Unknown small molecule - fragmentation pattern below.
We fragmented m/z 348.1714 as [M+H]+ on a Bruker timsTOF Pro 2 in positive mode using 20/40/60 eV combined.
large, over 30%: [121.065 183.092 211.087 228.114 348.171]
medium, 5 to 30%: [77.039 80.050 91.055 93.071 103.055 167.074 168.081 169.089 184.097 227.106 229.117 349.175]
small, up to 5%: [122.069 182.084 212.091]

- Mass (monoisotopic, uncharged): 347.1634
- Calculated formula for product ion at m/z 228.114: C13H14N3O+
- Which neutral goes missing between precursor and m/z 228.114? C8H8O
- Telltale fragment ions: 91.055 = benzyl/tropylium, 77.039 = phenyl
- Elemental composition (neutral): C21H21N3O2
- Connectivity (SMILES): C(=O)(NC1CCCc2occc21)NC(c1ccccc1)c1ccncc1
